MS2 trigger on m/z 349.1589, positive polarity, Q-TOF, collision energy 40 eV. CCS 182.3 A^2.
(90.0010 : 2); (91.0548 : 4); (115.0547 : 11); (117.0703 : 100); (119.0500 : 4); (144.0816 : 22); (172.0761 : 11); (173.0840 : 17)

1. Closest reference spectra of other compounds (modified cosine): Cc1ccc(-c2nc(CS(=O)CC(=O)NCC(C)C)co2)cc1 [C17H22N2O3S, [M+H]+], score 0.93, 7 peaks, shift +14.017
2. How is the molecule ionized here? [M+H]+
3. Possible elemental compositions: C18H24N2O3S (+2.5 ppm), C17H26ClFO4 (+3.6 ppm), C23H24OS (-9.1 ppm); 67 CHNOPSFCl formulas within 10 ppm
4. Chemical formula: C18H24N2O3S
5. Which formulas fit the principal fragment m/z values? 173.0840 C11H11NO+, 172.0761 C11H10NO+, 144.0816 C10H10N+, 91.0548 C7H7+
6. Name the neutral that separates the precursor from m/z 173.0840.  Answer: C7H14NO2S
7. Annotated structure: o1cc(CS(=O)CC(=O)NC(CC)CC)nc1-c1ccc(C)cc1
